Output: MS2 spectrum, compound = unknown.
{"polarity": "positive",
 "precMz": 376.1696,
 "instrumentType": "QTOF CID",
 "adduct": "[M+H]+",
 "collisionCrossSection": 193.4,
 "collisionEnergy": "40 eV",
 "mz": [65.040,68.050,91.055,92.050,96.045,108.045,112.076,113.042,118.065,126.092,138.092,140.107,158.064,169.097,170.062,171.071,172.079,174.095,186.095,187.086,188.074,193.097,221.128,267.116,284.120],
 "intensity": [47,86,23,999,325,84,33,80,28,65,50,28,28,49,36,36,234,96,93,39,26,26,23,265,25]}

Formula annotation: C19H25N3O3S
Identified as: 4-[(3-methyl-1,2-oxazol-4-yl)methyl]-9-(phenylimino)-1-oxa-9lambda6-thia-4-azaspiro[5.5]undecan-9-one
Proposed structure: C1CS(=O)(=Nc2ccccc2)CCC12CN(Cc1conc1C)CCO2
